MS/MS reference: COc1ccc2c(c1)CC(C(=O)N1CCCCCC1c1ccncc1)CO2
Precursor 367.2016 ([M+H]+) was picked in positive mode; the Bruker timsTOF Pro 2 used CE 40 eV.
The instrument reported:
367.203, 100; 163.076, 67; 177.138, 66; 176.131, 62; 231.150, 54; 175.124, 41; 98.097, 39; 80.049, 33; 160.112, 30; 203.118, 26; 135.081, 22; 84.081, 17
Collision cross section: 181.8
